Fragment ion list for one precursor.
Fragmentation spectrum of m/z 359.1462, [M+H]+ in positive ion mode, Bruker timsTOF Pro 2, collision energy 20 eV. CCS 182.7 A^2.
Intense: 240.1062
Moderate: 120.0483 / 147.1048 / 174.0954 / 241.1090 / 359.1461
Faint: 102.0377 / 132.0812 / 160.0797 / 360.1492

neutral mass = 358.1385
precursor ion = C16H27N2O3S2+
fragments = 240.1062 C12H18NO2S+; 174.0954 C8H16NOS+; 160.0797 C7H14NOS+; 147.1048 C10H13N+; 120.0483 C4H10NOS+
formula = C16H26N2O3S2
rdbe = 5
groups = sulfone, tertiary amine, aniline nitrogen, benzene ring
smiles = CCS(=O)(=O)c1ccc(NCC(C)(C)N2CCS(=O)CC2)cc1
name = 4-(1-{[4-(ethanesulfonyl)phenyl]amino}-2-methylpropan-2-yl)-1lambda4-thiomorpholin-1-one
